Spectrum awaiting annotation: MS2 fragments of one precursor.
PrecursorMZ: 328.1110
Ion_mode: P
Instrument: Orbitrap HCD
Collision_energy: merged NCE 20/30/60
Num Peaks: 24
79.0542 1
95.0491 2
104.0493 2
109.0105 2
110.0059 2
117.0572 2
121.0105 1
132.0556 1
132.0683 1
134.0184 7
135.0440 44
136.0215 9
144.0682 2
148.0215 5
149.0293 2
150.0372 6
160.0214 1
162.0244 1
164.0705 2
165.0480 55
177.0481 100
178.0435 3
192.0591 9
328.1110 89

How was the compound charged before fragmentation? [M+H]+. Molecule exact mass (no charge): 327.1041. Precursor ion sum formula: C17H18N3O2S+. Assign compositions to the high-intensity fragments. 192.0591 C9H10N3S+; 178.0435 C8H8N3S+; 177.0481 C9H9N2S+; 165.0480 C8H9N2S+; 148.0215 C8H6NS+; 135.0440 C8H7O2+. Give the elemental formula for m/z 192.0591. C9H10N3S+. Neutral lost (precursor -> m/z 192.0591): C8H8O2. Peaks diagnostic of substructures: 135.0440 = methylenedioxybenzyl or methoxybenzoyl. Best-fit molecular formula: C17H17N3O2S. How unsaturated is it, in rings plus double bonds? 11. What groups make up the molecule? amide; methoxy; benzene ring; thiophene; pyrazole. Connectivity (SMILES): n1(C)nc(-c2cccs2)cc1CNC(=O)c1ccccc1OC.
